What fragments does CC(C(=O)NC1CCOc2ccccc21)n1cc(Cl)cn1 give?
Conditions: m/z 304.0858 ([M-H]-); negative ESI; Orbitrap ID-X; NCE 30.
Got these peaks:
Peak: 93.0341 / 26 (C6H5O-), Peak: 100.9907 / 93 (C3H2ClN2-), Peak: 120.0449 / 100 (C7H6NO-), Peak: 172.0274 / 11 (C6H7ClN3O-), Peak: 276.0537 / 24 (C13H11ClN3O2-), Peak: 304.0856 / 23 (C15H15ClN3O2-)
